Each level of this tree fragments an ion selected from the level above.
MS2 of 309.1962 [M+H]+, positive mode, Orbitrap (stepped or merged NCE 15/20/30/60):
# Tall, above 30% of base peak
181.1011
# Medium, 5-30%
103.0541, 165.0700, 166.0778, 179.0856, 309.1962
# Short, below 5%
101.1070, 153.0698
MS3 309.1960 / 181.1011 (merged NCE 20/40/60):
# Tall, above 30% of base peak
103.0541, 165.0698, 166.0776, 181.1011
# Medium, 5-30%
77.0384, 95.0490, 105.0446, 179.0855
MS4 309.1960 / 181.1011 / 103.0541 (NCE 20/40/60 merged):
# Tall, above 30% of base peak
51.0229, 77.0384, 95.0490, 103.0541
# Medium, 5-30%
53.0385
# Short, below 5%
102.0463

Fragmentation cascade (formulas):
C20H25N2O+, minus C6H12N2O gives C14H13+, minus C6H6 gives C8H7+
FORMULA: C20H24N2O
SMILES: CN1CCN(C(=O)C(C)(c2ccccc2)c2ccccc2)CC1
NAME: 1-(2,2-diphenylpropanoyl)-4-methylpiperazine
